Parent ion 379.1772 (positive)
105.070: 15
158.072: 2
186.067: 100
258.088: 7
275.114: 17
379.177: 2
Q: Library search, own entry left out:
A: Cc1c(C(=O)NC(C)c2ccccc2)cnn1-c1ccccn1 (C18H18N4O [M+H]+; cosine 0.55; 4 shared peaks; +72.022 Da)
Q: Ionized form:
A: [M+H]+
Q: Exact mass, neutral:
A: 378.1692
Q: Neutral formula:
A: C21H22N4O3
Q: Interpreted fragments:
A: 275.114 C13H15N4O3+, 258.088 C13H12N3O3+, 186.067 C10H8N3O+, 105.070 C8H9+
Q: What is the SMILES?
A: Cc1nc(-c2cccc(C(=O)OC(C)C(=O)NC(C)c3ccccc3)c2)n[nH]1
Q: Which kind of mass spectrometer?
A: Bruker timsTOF Pro 2
Q: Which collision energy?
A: 20 eV
Q: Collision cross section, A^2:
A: 187.0
